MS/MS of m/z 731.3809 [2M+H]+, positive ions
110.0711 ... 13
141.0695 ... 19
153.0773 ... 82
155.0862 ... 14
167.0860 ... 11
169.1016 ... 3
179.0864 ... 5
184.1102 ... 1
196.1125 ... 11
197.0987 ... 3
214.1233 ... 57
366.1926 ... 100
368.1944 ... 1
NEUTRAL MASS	365.1852
FORMULA	C20H23N5O2
SMILES	CC(NC(=O)N1CC(OCc2cccc3ccccc23)C1)c1nncn1C
INSTRUMENT	Bruker timsTOF Pro 2
COLLISION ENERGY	stepped 20/40/60 eV
CCS	257.3
